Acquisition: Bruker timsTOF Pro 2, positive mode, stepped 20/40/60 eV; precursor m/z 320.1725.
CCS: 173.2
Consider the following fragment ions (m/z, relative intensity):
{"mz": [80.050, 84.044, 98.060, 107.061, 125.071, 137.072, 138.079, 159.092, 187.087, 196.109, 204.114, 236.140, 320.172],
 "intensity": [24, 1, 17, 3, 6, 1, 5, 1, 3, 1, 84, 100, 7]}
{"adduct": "[M+H]+", "precursor_ion": "C15H22N5O3+", "formula": "C15H21N5O3", "rdbe": "8", "smiles": "CCc1cc(O)nc(CN2CC(OC)CC2c2nc(C)no2)n1"}
